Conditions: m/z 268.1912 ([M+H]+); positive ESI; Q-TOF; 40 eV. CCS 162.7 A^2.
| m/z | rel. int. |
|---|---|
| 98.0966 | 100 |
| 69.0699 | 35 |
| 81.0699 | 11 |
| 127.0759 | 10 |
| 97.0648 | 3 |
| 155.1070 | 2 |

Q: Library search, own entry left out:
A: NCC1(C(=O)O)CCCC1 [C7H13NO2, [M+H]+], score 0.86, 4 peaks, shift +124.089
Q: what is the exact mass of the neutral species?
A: 267.1834
Q: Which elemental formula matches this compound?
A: C15H25NO3
Q: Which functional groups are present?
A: ester; amide
Q: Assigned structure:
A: CCOC(=O)C1(NC(=O)C2CCCC2)CCCCC1
